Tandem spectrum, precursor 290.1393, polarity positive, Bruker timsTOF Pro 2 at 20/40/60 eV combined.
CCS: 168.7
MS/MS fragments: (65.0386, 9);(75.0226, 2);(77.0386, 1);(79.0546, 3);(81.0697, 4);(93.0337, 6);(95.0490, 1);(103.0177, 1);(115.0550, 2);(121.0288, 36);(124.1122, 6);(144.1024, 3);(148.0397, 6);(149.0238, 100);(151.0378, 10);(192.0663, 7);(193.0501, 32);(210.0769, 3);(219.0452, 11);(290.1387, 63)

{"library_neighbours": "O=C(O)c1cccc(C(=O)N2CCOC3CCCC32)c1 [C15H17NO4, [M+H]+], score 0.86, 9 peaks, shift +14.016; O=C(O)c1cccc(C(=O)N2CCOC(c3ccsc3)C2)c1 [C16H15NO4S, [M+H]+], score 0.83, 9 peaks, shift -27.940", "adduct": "[M+H]+", "candidate_formulas": "C16H19NO4 (+2.1 ppm), C17H15N5 (-2.5 ppm), C14H21F2NOS (+2.9 ppm), C11H19F4NO3 (+6.6 ppm), C7H18F3N7S (+8.2 ppm); 22 CHNOPSFCl formulas within 10 ppm", "formula": "C16H19NO4", "rdbe": "8", "smiles": "C1CN(C(=O)c2cccc(C(=O)O)c2)C2CCCCC2O1"}
